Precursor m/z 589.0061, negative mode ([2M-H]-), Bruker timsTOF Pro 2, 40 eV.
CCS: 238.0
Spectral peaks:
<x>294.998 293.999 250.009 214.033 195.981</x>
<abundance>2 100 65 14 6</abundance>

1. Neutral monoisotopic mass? 295.0070
2. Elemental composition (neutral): C13H10ClNO3S
3. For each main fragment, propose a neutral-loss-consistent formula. 293.999 C13H9ClNO3S-, 250.009 C12H9ClNOS-, 214.033 C12H8NOS-
4. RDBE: 9
5. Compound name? 3-chloro-5-[2-(thiophen-2-yl)acetamido]benzoic acid
6. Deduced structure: O=C(Cc1cccs1)Nc1cc(Cl)cc(C(=O)O)c1
